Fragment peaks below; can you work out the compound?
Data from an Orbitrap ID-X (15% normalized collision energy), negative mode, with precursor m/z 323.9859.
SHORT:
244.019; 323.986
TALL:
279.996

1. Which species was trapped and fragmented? [M-H]-
2. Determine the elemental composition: C11H13Cl2NO4S
3. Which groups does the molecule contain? carboxylic acid; sulfonamide; benzene ring; aryl chloride
4. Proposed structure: CC(C)CNS(=O)(=O)c1cc(C(=O)O)c(Cl)cc1Cl
